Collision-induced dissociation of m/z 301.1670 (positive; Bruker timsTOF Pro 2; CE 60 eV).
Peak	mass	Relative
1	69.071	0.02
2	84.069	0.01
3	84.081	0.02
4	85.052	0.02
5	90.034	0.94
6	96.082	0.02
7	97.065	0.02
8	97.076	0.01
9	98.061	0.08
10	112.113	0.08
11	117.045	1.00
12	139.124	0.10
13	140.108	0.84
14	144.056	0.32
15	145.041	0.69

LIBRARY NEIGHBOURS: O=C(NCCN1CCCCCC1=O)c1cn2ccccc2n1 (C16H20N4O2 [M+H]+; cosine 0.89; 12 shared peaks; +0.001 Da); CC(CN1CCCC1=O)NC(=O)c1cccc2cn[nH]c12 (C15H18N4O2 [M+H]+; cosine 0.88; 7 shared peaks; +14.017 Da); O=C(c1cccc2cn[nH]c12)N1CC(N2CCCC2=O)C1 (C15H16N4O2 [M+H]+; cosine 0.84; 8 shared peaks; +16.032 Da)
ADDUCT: [M+H]+
CANDIDATE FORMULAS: C16H20N4O2 (+3.7 ppm), C10H22F2N4O4 (-4.0 ppm), C12H25FO7 (+4.3 ppm), C11H21ClN8 (+6.5 ppm), C11H18F2N8 (-8.4 ppm); 25 CHNOPSFCl formulas within 10 ppm
FORMULA: C16H20N4O2
SMILES: O=C(NCCN1CCCCCC1=O)c1cccc2cn[nH]c12
